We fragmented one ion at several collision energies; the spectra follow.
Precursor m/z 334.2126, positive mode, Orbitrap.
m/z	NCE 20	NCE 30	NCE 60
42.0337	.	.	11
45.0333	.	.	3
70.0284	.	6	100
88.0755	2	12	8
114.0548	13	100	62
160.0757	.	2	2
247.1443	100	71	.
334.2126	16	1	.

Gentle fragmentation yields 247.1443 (C14H19N2O2+) as the main ion, while stronger fragmentation makes 70.0284 (C3H4NO+) the main ion.
Question: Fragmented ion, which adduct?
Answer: [M+H]+
Question: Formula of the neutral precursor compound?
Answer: C18H27N3O3
Question: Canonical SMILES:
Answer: Cc1cccc(C(CNC(=O)N2CCOCC2)N2CCOCC2)c1
